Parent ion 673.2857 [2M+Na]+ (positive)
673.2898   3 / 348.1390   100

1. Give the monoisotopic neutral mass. 325.1489
2. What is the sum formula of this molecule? C17H21F2NO3
3. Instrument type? Bruker timsTOF Pro 2
4. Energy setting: 20 eV
5. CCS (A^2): 255.9
